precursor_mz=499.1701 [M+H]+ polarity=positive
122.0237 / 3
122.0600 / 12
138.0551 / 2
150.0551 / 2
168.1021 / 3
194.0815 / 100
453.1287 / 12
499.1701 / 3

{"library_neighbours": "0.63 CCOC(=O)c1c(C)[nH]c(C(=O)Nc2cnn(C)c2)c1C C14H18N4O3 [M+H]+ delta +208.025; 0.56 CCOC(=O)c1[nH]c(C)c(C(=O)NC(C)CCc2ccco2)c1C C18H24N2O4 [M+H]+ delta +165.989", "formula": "C24H21F3N6O3", "neutral_losses": "C2H6O (ethanol) to 453.1287", "smiles": "CCOCCn1cc(C(=O)Nc2ccc(-n3nc(-c4cccnc4)cc3C(F)(F)F)cn2)ccc1=O", "instrument": "Orbitrap ID-X", "collision_energy": "NCE 30%"}
